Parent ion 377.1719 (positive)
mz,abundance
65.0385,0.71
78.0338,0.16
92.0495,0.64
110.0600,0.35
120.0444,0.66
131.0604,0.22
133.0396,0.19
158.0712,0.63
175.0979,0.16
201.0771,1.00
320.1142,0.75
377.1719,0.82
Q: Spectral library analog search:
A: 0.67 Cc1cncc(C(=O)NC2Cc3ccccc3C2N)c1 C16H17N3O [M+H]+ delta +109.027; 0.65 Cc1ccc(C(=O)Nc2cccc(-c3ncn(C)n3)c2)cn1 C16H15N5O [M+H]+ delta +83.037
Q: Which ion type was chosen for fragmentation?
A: [M+H]+
Q: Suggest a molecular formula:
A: C20H20N6O2
Q: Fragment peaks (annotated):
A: 320.1142 C17H14N5O2+; 201.0771 C10H9N4O+; 120.0444 C7H6NO+
Q: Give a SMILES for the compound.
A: O=C(NCc1cccnc1-n1ccnc1)Nc1cccc(C(=O)NC2CC2)c1
Q: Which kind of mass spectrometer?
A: Orbitrap ID-X, MSn scans merged into one pseudo-MS2
Q: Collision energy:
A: merged NCE 20/30/40/45/60
